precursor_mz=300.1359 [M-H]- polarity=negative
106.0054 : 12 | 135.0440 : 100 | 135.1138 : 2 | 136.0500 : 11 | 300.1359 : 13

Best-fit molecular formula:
C16H19N3O3
Any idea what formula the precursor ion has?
C16H18N3O3-
Main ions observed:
135.0440 C8H7O2-; 106.0054 C4N3O-
Which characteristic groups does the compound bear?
methoxy, nitrile, benzene ring
Report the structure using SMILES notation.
c1cc(CCNc2oc(CC)nc2C#N)cc(OC)c1OC
MS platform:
Bruker timsTOF Pro 2
Which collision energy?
20 eV
Collision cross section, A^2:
176.1
